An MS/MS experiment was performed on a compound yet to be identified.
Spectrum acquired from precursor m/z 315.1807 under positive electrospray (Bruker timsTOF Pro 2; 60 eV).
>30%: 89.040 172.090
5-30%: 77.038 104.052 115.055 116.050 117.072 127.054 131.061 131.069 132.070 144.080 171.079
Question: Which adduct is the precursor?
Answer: [M+H]+
Question: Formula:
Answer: C17H22N4O2
Question: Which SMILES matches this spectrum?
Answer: Cc1nc(-c2cccc(CNC(=O)C3CCC(O)CC3)c2)n[nH]1
